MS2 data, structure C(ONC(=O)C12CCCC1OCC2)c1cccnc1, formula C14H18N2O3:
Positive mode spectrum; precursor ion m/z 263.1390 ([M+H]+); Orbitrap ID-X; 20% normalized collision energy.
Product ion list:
ABUNDANT, > 30 %: [93.0569, 263.1390]
LESS ABUNDANT, 5–30 %: [92.0491, 107.0600, 108.0441, 110.0597, 111.0801, 139.0750]
LOW ABUNDANCE, ≤ 5 %: [170.0810]
